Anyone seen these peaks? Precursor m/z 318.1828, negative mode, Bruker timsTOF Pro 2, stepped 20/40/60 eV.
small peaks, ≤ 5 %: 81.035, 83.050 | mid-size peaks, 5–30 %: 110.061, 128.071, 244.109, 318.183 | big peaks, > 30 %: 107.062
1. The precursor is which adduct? [M-H]-
2. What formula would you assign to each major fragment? 244.109 C13H14N3O2-, 110.061 C6H8NO-, 107.062 C6H7N2-
3. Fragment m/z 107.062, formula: C6H7N2-
4. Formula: C17H25N3O3
5. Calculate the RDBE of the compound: 7
6. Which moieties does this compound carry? ester; urea; pyridine; piperidine
7. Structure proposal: Cc1cnccc1NC(=O)N1CCCC(C(=O)OC(C)(C)C)C1
